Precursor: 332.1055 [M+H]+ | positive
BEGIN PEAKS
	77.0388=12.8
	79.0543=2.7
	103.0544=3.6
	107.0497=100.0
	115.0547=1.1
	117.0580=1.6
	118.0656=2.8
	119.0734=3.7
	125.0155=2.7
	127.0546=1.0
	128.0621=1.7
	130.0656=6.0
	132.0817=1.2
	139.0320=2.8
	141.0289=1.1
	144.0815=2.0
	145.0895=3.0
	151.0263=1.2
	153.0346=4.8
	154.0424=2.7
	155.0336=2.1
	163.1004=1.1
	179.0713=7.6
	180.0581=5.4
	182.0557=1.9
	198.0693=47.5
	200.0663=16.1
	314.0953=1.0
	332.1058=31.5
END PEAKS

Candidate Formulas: C18H18ClNO3 (+2.1 ppm), C16H14F5NO (-4.0 ppm), C11H23ClNO6P (+9.3 ppm); 66 CHNOPSFCl formulas within 10 ppm
Formula: C18H18ClNO3
Diagnostic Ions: 107.0497 = hydroxybenzyl; 77.0388 = phenyl
Smiles: C1COC(c2ccc(Cl)cc2)CN1C(=O)Cc1ccc(O)cc1
Name: 1-[2-(4-chlorophenyl)morpholin-4-yl]-2-(4-hydroxyphenyl)ethan-1-one
Instrument: Bruker timsTOF Pro 2
Collision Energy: 20/40/60 eV combined
Ccs: 182.8
